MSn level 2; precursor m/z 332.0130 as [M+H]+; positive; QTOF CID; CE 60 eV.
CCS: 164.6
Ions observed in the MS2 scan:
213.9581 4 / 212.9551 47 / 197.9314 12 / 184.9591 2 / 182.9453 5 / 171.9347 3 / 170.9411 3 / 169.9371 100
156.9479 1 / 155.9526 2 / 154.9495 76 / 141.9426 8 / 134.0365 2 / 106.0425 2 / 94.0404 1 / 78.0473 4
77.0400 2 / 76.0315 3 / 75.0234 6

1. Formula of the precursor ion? C12H15BrNO5+
2. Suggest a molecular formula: C12H14BrNO5
3. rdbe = 6
4. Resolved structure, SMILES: COc1cc(Br)ccc1C(=O)NCC(OC)C(=O)O
